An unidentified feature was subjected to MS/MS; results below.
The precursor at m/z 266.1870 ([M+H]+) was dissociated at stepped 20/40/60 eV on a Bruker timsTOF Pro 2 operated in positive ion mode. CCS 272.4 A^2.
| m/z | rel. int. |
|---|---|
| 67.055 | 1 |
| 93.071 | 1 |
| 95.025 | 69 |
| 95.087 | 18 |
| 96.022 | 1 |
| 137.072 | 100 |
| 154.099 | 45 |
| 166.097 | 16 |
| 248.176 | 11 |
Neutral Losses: H2O (water) to 248.176
Formula: C14H23N3O2
Smiles: CC(C)n1ccc(C(=O)NCC2(O)CCCC2C)n1
